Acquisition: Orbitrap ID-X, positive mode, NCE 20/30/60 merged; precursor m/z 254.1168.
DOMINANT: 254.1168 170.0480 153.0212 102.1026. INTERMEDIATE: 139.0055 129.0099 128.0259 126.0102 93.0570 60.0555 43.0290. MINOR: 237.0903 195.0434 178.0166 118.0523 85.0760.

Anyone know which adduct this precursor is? [M+H]+. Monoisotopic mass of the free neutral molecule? 253.1094. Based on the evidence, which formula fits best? C11H16ClN5. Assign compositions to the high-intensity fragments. 170.0480 C7H9ClN3+, 153.0212 C7H6ClN2+, 43.0290 CH3N2+. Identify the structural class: Organic nitrogen compounds > Organonitrogen compounds > Guanidines. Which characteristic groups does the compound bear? aniline nitrogen; guanidine; benzene ring; aryl chloride. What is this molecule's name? chlorguanide. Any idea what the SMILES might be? CC(C)N=C(N)N=C(N)Nc1ccc(Cl)cc1.
